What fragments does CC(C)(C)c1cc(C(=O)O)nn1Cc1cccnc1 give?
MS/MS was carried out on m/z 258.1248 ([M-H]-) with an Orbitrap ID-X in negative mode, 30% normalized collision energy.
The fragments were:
strong (>30%): 214.1346 [C13H16N3-]
medium (5-30%): 131.0610 [C8H7N2-] 212.1190 [C13H14N3-]
weak (<5%): 52.0188 198.1034 [C12H12N3-]
